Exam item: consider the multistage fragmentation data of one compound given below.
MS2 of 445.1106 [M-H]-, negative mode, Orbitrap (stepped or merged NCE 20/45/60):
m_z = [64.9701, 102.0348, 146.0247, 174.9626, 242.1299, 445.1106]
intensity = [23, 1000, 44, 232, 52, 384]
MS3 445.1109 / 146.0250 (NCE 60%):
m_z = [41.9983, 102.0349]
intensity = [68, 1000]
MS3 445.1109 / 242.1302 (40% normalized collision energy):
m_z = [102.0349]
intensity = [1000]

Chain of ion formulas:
C21H22ClN4O3S-, minus C7H6ClNO2S gives C14H16N3O-
FORMULA	C21H23ClN4O3S
SMILES	C1CCN(CCn2nc(CNS(=O)(=O)c3cccc(Cl)c3)c3ccccc3c2=O)C1
